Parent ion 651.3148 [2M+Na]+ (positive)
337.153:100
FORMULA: C18H22N2O3
FRAGMENTS: 337.153 C18H22N2NaO3+
INSTRUMENT: Bruker timsTOF Pro 2
COLLISION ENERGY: 20/40/60 eV combined
CCS: 261.8
